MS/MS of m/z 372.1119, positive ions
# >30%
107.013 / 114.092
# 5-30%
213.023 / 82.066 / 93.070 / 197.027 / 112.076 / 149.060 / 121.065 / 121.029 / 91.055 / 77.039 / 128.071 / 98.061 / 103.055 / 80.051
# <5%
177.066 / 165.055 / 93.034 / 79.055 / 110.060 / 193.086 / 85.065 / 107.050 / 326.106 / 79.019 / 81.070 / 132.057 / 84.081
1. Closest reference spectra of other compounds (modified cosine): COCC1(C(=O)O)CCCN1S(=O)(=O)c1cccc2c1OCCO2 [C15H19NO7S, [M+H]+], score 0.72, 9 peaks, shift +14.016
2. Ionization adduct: [M+H]+
3. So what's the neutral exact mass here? 371.1039
4. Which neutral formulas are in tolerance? C13H22FNO8S (-1.1 ppm), C11H16F3N5O6 (-1.7 ppm), C16H21NO7S (+2.0 ppm), C15H22ClF3NO2P (+4.7 ppm); 114 CHNOPSFCl formulas within 10 ppm
5. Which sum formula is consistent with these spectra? C16H21NO7S
6. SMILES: COCC1(C(=O)O)CCCN1S(=O)(=O)c1cccc2c1OCCCO2
7. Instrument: Bruker timsTOF Pro 2
8. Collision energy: 40 eV
9. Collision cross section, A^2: 170.7
